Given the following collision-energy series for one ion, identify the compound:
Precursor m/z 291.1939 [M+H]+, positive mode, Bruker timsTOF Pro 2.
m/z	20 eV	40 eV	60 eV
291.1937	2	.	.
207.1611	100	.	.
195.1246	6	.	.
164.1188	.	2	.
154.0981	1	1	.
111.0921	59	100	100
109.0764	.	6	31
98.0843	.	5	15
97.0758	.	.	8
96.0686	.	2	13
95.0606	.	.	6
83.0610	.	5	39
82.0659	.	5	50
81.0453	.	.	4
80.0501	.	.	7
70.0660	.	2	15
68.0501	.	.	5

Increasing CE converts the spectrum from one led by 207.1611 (C11H19N4+) to one led by 111.0921 (C6H11N2+).
Question: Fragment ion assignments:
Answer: 207.1611 C11H19N4+; 111.0921 C6H11N2+; 109.0764 C6H9N2+; 98.0843 C5H10N2+; 96.0686 C5H8N2+; 83.0610 C4H7N2+; 82.0659 C5H8N+; 70.0660 C4H8N+
Question: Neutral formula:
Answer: C14H22N6O
Question: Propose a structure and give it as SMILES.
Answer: C1CN(C)C(c2nc(C)no2)CN1CCc1ccnn1C
